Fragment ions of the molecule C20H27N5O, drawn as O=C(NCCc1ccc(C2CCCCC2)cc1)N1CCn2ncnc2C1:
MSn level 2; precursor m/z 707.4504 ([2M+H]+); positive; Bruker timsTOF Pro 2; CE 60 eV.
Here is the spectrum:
354.2287 100 C20H28N5O+
272.1537 71
187.1478 78 C14H19+
151.0624 13 C6H7N4O+
125.0846 22
